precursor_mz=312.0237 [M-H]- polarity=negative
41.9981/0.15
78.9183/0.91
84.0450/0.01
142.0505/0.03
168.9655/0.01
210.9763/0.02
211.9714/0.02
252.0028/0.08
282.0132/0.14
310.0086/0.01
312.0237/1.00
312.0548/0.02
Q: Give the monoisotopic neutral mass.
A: 313.0314
Q: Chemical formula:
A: C13H16BrNO3
Q: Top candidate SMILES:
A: Cc1c(Br)cccc1C(=O)NC1(CO)CCOC1
Q: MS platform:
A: Orbitrap ID-X
Q: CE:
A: NCE 20/45/60 merged
